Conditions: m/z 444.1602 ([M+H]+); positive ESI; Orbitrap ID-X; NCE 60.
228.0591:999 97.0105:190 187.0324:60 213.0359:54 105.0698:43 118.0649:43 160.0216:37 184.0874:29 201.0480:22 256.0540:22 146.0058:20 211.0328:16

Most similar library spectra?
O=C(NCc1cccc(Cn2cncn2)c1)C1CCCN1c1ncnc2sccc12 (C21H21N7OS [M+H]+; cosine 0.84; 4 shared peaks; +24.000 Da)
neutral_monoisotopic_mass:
443.1528
Elemental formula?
C23H21N7OS
Main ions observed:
228.0591 C12H10N3S+; 118.0649 C8H8N+; 105.0698 C8H9+
Tentative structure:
Cc1nn(C)c2nc(-c3cccs3)cc(C(=O)NCc3ccccc3Cn3cncn3)c12
